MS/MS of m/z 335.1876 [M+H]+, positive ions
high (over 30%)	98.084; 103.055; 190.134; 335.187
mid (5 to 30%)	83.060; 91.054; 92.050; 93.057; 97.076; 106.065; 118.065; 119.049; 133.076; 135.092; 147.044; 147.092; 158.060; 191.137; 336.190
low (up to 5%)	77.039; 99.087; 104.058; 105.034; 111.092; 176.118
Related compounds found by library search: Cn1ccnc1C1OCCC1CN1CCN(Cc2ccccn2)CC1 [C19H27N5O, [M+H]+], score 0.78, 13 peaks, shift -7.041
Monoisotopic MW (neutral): 334.1794
Possible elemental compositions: C20H22N4O (+2.9 ppm), C13H19FN10 (+7.5 ppm), C18H32Cl2O (-8.1 ppm); 31 CHNOPSFCl formulas within 10 ppm
Which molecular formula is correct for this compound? C20H22N4O
Annotated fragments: 190.134 C11H16N3+, 158.060 C10H8NO+, 98.084 C5H10N2+
Can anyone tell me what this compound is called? 1-[(5-phenyl-1,3-oxazol-2-yl)methyl]-4-[(pyridin-2-yl)methyl]piperazine
Write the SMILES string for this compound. c1(CN2CCN(Cc3ncc(-c4ccccc4)o3)CC2)ccccn1
Instrument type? Bruker timsTOF Pro 2
Which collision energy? 20/40/60 eV combined
CCS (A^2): 187.4
